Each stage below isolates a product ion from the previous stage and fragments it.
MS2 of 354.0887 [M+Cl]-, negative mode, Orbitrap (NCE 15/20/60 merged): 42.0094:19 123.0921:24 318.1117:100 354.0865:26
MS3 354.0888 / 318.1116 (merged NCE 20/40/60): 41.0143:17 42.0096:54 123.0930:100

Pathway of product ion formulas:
C15H18Cl2N5O-, minus ClH gives C15H17ClN5O-
Formula: C15H18ClN5O
Smiles: O=C(NCc1nnnn1C1CCCCC1)c1ccccc1Cl
